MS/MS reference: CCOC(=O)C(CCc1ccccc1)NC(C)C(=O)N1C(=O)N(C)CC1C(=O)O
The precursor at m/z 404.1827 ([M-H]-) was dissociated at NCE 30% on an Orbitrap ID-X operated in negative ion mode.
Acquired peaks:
91.0552:7 99.0562:42 143.0459:100 153.0666:26 155.0823:5 204.1024:9 213.1028:6 314.1501:6
